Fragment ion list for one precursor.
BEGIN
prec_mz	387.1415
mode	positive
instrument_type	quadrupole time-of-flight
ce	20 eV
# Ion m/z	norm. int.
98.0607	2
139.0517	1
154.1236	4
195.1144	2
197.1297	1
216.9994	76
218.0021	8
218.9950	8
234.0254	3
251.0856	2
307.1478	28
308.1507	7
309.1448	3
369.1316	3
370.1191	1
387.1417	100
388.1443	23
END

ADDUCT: [M+H]+
FORMULA: C17H26N2O4S2
SMILES: s1c(C(=O)NC2CCC(=O)NC2C(C)(C)C)cc(CS(C)(=O)=O)c1C
NAME: N-[(2S,3R)-2-tert-butyl-6-oxopiperidin-3-yl]-4-(methanesulfonylmethyl)-5-methylthiophene-2-carboxamide
